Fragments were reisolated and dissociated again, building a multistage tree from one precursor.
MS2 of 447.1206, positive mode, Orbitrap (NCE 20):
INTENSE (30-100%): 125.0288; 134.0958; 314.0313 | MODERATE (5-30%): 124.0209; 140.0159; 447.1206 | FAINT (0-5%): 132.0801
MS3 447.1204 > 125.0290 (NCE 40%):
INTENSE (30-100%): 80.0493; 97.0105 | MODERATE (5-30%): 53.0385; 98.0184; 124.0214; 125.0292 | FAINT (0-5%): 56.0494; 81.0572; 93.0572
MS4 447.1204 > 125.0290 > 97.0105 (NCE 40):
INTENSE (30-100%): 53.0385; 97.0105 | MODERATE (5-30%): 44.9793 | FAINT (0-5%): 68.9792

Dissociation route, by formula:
C22H24FN2O3S2+ -(C16H17FNO3S)-> C6H7NS+ -(CH2N)-> C5H5S+
Question: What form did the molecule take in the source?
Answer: [M+H]+
Question: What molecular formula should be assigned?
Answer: C22H23FN2O3S2
Question: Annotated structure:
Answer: COc1ccc(F)cc1S(=O)(=O)NCC(c1cccs1)N1CCc2ccccc2C1
